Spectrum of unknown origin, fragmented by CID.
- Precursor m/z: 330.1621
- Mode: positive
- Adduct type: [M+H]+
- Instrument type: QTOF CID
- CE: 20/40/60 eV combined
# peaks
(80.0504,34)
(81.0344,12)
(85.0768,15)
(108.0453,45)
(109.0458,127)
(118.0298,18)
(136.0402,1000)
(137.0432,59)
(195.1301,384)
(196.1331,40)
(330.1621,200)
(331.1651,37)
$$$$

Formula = C18H20FN3O2
Smiles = Cc1cc(=O)[nH]cc1C(=O)N1CCN(Cc2cccc(F)c2)CC1
